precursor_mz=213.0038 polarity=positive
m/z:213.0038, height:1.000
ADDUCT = [M+H]+
FORMULA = C6H4ClF3N2O
PRECURSOR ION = C6H5ClF3N2O+
SMILES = FC(F)(F)COc1cnnc(Cl)c1
INSTRUMENT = Orbitrap ID-X
COLLISION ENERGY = NCE 20
